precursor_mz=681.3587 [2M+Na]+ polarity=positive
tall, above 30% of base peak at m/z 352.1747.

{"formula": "C17H23N5O2", "fragments": "352.1747 C17H23N5NaO2+", "instrument": "Bruker timsTOF Pro 2", "collision_energy": "20 eV", "ccs": "260.0"}
